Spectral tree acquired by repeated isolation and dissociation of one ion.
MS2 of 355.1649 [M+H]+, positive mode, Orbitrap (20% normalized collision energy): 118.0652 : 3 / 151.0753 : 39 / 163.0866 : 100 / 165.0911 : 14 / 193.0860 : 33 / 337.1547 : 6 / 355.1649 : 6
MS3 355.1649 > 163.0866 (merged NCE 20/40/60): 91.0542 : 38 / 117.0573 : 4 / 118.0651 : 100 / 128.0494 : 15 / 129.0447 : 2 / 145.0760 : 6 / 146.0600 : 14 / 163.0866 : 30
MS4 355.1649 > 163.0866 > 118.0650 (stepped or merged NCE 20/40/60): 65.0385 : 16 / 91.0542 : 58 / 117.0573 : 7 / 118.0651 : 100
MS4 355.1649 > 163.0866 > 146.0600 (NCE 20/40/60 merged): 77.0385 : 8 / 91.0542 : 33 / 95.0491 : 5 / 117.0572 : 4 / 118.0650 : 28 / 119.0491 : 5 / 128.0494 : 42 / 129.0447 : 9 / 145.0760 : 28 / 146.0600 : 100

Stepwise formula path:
C20H23N2O4+ -(C11H12O3)-> C9H11N2O+ -(CH3NO)-> C8H8N+
C20H23N2O4+ -(C11H12O3)-> C9H11N2O+ -(H3N)-> C9H8NO+
{"formula": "C20H22N2O4", "smiles": "COc1cccc(CCC(=O)NC2Cc3ccccc3NC2=O)c1OC"}
